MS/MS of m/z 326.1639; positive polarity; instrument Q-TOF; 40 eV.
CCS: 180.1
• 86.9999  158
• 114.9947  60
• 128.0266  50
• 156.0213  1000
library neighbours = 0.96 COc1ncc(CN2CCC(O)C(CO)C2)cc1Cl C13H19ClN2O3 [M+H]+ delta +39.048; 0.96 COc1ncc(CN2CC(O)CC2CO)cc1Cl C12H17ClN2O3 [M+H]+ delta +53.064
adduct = [M+H]+
candidate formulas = C11H21F2N5O4 (+1.4 ppm), C16H24ClN3O2 (+2.8 ppm), C12H22F3N5S (+5.6 ppm); 31 CHNOPSFCl formulas within 10 ppm
formula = C16H24ClN3O2
groups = amide; methoxy; tertiary amine; pyridine; piperidine; aryl chloride
smiles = COc1ncc(CN2CCCC(C(=O)NC(C)C)C2)cc1Cl
